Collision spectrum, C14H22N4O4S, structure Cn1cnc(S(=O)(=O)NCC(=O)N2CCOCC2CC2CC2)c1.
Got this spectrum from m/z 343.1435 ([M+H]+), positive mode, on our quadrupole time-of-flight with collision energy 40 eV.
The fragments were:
81.0456 74
81.0703 26
82.0534 306
83.0611 688
84.0452 24
86.0607 102
113.0716 23
129.0124 43
135.0226 48
145.0071 275
146.0149 94
147.0230 154
163.0180 63
174.0338 999
Ion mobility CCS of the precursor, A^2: 179.9
